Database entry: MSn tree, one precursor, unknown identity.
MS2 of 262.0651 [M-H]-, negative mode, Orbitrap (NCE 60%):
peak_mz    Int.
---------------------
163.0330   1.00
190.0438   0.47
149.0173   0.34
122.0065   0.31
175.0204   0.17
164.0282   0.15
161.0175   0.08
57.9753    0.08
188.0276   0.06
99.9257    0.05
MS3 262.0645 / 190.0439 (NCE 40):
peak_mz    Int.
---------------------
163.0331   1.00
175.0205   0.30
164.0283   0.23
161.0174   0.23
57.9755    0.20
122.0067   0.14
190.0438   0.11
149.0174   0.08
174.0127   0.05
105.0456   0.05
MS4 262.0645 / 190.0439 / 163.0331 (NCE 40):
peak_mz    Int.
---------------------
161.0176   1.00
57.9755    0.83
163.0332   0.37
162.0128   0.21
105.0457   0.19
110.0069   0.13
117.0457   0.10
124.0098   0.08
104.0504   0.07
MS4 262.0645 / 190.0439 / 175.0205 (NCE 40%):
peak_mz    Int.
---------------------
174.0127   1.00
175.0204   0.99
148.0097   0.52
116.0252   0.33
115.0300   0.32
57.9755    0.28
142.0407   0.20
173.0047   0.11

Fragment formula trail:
C12H12N3O2S-, minus C3H4O2 gives C9H8N3S-, minus CHN gives C8H7N2S-
C12H12N3O2S-, minus C3H4O2 gives C9H8N3S-, minus CH3 gives C8H5N3S-
Question: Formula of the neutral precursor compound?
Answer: C12H13N3O2S
Question: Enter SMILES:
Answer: c1(C)cc2c(N3CCCC3C(=O)O)ncnc2s1
